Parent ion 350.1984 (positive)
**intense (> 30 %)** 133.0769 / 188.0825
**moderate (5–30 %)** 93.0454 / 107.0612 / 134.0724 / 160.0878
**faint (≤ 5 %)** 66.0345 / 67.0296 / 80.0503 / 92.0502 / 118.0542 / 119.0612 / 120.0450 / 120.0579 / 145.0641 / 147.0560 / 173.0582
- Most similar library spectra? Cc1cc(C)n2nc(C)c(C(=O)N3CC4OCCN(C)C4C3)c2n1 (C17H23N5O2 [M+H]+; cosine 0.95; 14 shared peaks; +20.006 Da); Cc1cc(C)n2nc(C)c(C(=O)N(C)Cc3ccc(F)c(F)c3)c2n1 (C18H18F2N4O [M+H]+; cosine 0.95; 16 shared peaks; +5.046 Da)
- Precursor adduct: [M+H]+
- Mass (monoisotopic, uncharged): 349.1903
- Formulas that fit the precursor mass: C17H32FNOS2 (+0.5 ppm), C18H28N3O2P (-2.3 ppm), C20H23N5O (+2.5 ppm); 27 CHNOPSFCl formulas within 10 ppm
- Best-fit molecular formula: C20H23N5O
- Which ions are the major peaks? 188.0825 C10H10N3O+, 160.0878 C9H10N3+, 93.0454 C5H5N2+
- How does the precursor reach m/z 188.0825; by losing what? C10H14N2
- Structure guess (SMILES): Cc1cc(C)n2nc(C)c(C(=O)N3CC(N)C(c4ccccc4)C3)c2n1
- MS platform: Bruker timsTOF Pro 2
- Which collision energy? 60 eV
- Collision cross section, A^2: 186.7
